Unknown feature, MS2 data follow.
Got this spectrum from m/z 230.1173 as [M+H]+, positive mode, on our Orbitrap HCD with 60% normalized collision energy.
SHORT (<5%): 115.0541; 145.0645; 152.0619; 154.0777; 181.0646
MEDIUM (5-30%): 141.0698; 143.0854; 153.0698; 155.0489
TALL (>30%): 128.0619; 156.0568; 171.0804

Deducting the [M+H]+ adduct from the precursor gives 230.1173 - 1.0073 = 229.1100 Da.
5 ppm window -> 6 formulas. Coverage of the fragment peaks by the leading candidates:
C14H15NO2 -1.1 ppm, 99%
C5H17FN5O2P -1.6 ppm, 69%
C6H17ClFN5O -2.4 ppm, 32%
C9H16ClN5 +2.6 ppm, 32%
C7H15N7S -4.1 ppm, 0%
Best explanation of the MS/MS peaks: C14H15NO2 (-1.1 ppm, RDBE 8).
What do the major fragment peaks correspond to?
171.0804 C12H11O+, loss of C2H5NO
154.0777 C12H10+, loss of C2H6NO2
153.0698 C12H9+, loss of C2H7NO2
152.0619 C12H8+, loss of C2H8NO2
143.0854 C11H11+, loss of C3H5NO2
141.0698 C11H9+, loss of C3H7NO2
128.0619 C10H8+, loss of C4H8NO2
So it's COC(=O)CC(N)c1cccc2ccccc12, which fits C14H15NO2.
